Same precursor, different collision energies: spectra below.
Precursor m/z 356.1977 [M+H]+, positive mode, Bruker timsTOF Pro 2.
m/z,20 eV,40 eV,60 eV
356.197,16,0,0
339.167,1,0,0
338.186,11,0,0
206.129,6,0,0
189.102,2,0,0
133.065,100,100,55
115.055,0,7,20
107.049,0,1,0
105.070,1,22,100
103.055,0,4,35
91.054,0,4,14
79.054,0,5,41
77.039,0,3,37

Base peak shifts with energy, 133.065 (C9H9O+) first, then 105.070 (C8H9+) at the top of the ramp.
Fragments	338.186 C20H24N3O2+, 133.065 C9H9O+, 115.055 C9H7+, 105.070 C8H9+, 103.055 C8H7+, 91.054 C7H7+, 79.054 C6H7+, 77.039 C6H5+
Formula	C20H25N3O3
Smiles	CCc1ccccc1C(=O)NCC1CC(c2nc(C3CC3)no2)CC1O
